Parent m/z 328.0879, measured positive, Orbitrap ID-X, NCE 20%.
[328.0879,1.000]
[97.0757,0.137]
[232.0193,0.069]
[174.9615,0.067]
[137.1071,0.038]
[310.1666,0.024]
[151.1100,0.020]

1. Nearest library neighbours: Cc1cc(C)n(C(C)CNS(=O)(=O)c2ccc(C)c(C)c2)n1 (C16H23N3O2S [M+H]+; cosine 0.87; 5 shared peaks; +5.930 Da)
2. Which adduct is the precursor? [M+H]+
3. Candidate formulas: C14H18ClN3O2S (-0.6 ppm), C9H15F2N5O4S (-2.0 ppm), C11H13N5O7 (-2.7 ppm); 36 CHNOPSFCl formulas within 5 ppm
4. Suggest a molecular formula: C14H18ClN3O2S
5. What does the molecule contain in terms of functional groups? sulfonamide, benzene ring, pyrazole, aryl chloride
6. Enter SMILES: O=S(=O)(NC(C)Cn1nc(C)cc1C)c1ccc(Cl)cc1
